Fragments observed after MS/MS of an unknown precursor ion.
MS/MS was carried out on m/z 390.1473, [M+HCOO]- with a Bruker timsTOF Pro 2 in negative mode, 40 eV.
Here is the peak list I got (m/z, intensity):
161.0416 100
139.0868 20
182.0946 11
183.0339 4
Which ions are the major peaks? 161.0416 C10H6FO-, 139.0868 C7H11N2O-. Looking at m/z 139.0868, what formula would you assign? C7H11N2O-. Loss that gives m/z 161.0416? C9H15N3O4. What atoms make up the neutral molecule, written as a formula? C18H20FN3O3. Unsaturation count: 10. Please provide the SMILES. NC(=O)CN1CCC(NC(=O)c2ccc(-c3ccc(F)cc3)o2)CC1.
